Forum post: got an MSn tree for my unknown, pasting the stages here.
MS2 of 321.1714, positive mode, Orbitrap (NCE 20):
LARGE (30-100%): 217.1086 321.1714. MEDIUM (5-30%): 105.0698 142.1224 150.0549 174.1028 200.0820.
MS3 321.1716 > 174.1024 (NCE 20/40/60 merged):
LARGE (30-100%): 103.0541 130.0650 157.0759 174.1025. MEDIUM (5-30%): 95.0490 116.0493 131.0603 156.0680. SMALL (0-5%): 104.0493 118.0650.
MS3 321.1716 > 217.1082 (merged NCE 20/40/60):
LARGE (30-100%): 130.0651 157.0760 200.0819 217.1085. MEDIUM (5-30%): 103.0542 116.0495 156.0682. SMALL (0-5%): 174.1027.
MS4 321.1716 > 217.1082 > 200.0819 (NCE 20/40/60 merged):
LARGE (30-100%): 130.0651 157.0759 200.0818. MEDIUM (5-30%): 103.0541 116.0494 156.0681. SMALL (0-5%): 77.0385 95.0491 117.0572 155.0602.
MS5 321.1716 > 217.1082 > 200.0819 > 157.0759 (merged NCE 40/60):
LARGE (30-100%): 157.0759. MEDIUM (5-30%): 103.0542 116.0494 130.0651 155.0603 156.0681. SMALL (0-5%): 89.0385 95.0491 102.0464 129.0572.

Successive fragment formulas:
C19H21N4O+ -(C9H9NO)-> C10H12N3+
C19H21N4O+ -(C8H8)-> C11H13N4O+ -(H3N)-> C11H10N3O+ -(CHNO)-> C10H9N2+
- Ion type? [M+H]+
- Determine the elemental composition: C19H20N4O
- Compound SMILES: CC(NC(=O)NCc1ccccc1-n1ccnc1)c1ccccc1
